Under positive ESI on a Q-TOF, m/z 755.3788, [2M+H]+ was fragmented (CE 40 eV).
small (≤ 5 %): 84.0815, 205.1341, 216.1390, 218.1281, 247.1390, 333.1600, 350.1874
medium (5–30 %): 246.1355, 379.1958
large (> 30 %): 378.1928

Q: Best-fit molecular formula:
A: C21H23N5O2
Q: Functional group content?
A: amide; benzene ring; piperidine
Q: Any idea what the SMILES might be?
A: O=C(NC1CCN(C(=O)CCc2ccccc2)CC1)c1cccc2nn[nH]c12
